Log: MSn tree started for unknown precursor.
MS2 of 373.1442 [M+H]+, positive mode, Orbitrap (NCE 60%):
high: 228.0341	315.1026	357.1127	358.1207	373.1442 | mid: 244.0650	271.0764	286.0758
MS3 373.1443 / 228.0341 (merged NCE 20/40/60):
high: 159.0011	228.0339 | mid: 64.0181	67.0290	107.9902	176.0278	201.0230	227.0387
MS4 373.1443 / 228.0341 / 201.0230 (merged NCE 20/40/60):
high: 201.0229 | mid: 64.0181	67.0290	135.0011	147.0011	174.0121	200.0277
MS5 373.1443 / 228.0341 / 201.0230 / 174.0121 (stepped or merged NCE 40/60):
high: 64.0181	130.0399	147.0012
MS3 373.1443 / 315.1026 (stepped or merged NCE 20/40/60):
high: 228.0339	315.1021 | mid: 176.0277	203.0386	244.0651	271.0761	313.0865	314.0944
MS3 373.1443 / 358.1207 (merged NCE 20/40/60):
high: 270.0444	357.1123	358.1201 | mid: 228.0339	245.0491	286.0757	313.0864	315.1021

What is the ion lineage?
C17H21N6O2S+, minus C7H15NO2 gives C10H6N5S+, minus CHN gives C9H5N4S+, minus CHN gives C8H4N3S+
C17H21N6O2S+, minus C3H6O gives C14H15N6OS+
C17H21N6O2S+, minus CH3 gives C16H18N6O2S+
- Formula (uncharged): C17H20N6O2S
- Propose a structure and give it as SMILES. CC(C)(O)c1cc2nc(-c3cnc(N)nc3)nc(N3CCOCC3)c2s1
